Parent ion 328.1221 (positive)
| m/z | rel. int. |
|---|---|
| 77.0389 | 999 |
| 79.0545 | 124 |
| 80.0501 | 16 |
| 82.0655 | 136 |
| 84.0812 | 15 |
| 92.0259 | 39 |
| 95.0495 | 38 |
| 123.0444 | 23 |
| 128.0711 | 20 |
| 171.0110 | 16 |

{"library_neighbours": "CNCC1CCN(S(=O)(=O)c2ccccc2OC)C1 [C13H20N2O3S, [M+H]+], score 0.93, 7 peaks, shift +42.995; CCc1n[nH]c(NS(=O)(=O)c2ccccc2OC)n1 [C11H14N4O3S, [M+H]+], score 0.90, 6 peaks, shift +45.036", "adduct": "[M+H]+", "formula": "C15H21NO5S", "diagnostic_ions": "77.0389 = phenyl", "name": "ethyl 1-(2-methoxybenzenesulfonyl)piperidine-4-carboxylate", "smiles": "CCOC(=O)C1CCN(S(=O)(=O)c2ccccc2OC)CC1", "instrument": "Bruker timsTOF Pro 2", "collision_energy": "60 eV", "ccs": "167.7"}
